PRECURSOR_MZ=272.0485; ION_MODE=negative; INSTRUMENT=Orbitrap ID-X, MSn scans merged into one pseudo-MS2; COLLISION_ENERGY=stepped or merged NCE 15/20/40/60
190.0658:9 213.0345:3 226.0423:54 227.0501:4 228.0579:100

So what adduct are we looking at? [M-H]-. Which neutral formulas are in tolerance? C8H11F4N3OS (-0.4 ppm), C15H12ClNO2 (+0.4 ppm), C13H8FN3O3 (+3.0 ppm), C11H13FNO4P (-3.1 ppm), C12H13ClFNO3 (-3.7 ppm); 15 CHNOPSFCl formulas within 5 ppm. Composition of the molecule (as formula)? C15H12ClNO2. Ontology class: Indoles and derivatives / Carbazoles. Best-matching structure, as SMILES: CC(C(=O)O)c1ccc2c(c1)[nH]c1ccc(Cl)cc12. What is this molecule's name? carprofen.
